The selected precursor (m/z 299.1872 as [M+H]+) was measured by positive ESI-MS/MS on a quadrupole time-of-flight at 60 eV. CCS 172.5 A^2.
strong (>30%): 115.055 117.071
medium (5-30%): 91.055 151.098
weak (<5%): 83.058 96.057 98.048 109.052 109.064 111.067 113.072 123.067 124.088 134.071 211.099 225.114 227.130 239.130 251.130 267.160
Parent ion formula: C17H23N4O+. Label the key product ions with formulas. 151.098 C7H11N4+; 123.067 C5H7N4+; 117.071 C9H9+; 115.055 C9H7+; 91.055 C7H7+. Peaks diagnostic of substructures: 91.055 = benzyl/tropylium. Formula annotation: C17H22N4O. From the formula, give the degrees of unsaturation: 9. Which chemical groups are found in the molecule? methoxy, aniline nitrogen, benzene ring, pyrrolidine. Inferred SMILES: COC1CCN(c2nnc(C3CCc4ccccc43)n2C)C1.
